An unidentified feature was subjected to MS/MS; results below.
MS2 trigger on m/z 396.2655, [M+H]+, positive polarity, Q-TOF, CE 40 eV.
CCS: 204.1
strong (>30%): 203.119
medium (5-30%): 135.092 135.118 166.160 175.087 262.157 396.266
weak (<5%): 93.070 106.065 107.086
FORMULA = C24H33N3O2
GROUPS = amide, lactam, pyridine
SMILES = CCN1C(=O)CCC(C(=O)N(C)C2C3CC4CC(C3)CC2C4)C1c1ccncc1
